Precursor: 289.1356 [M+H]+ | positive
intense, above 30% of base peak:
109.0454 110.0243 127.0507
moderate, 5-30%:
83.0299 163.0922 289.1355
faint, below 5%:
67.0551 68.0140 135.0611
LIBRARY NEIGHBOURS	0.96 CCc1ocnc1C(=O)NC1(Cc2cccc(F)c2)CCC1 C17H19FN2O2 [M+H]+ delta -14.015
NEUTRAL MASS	288.1274
FORMULA	C16H17FN2O2
DIAGNOSTIC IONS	109.0454 = fluorobenzyl
SMILES	Fc1cccc(C2CCC(NC(=O)c3ncoc3C)C2)c1
INSTRUMENT	Bruker timsTOF Pro 2
COLLISION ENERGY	20/40/60 eV combined
CCS	160.5
